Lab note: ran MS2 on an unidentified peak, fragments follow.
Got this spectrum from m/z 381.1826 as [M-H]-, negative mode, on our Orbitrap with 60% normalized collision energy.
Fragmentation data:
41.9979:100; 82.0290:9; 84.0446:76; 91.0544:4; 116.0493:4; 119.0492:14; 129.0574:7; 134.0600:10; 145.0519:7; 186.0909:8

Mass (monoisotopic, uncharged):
382.1893
Which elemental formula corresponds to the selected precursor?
C22H25N2O4-
Key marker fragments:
41.9979 = cyanate
Best-fit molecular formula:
C22H26N2O4
What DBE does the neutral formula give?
11
Elucidated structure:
COC(=O)CCCNC(=O)C(Cc1ccccc1)NC(=O)c1ccc(C)cc1
